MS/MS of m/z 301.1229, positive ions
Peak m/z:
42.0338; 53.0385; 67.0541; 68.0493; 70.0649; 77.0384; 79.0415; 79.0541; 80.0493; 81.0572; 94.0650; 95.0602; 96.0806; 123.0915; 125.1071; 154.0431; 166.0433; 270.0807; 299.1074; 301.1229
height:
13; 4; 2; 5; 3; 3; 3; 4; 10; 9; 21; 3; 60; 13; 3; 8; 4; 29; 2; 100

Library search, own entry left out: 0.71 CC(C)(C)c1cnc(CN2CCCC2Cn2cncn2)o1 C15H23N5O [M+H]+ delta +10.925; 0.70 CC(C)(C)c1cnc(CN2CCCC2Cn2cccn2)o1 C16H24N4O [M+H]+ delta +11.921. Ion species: [M+H]+. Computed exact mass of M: 300.1157. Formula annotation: C14H16N6S. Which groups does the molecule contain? tertiary amine, pyridine, piperidine. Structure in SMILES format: n1ccc(-c2nn3c(C4CCN(C)CC4)nnc3s2)cc1. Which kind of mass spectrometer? Orbitrap ID-X, MSn scans merged into one pseudo-MS2. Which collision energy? stepped or merged NCE 20/40/45/60.
